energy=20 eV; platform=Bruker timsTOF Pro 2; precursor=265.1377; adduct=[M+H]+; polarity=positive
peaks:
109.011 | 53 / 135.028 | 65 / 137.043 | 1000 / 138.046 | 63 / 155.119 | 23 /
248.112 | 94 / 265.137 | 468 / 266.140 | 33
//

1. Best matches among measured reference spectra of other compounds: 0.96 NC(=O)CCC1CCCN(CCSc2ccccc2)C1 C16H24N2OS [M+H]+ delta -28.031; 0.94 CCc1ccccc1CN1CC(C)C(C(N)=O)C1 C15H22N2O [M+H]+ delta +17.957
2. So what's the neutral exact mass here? 264.1296
3. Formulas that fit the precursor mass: C11H21FN2O2S (-1.3 ppm), C14H20N2OS (+3.0 ppm), C19H17F (-3.8 ppm), C13H22ClFO2 (+4.5 ppm), C12H22FO3P (+5.2 ppm); 17 CHNOPSFCl formulas within 10 ppm
4. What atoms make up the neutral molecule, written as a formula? C14H20N2OS
5. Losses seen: H3N (ammonia) to 248.112
6. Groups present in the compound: amide; tertiary amine; thioether; benzene ring; piperidine
7. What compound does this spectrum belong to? 1-[2-(phenylsulfanyl)ethyl]piperidine-4-carboxamide
8. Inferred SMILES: NC(=O)C1CCN(CCSc2ccccc2)CC1
